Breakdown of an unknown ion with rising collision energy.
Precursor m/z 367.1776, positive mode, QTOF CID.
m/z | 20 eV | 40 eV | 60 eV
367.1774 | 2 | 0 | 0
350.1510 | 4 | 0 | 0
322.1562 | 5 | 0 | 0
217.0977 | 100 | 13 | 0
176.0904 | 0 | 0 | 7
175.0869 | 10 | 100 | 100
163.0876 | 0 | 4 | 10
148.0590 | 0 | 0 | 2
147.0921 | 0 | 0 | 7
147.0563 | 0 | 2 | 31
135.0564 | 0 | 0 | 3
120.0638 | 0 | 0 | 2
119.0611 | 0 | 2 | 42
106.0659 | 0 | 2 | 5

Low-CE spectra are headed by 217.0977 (C12H13N2O2+); high-CE spectra are headed by 175.0869 (C10H11N2O+).
{"adduct": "[M+H]+", "fragments": "217.0977 C12H13N2O2+, 175.0869 C10H11N2O+, 147.0563 C8H7N2O+, 119.0611 C7H7N2+", "formula": "C20H22N4O3", "smiles": "CCn1c(=O)n(CCC(=O)NC(C(N)=O)c2ccccc2)c2ccccc21", "name": "N-[carbamoyl(phenyl)methyl]-3-(3-ethyl-2-oxo-2,3-dihydro-1H-1,3-benzodiazol-1-yl)propanamide"}
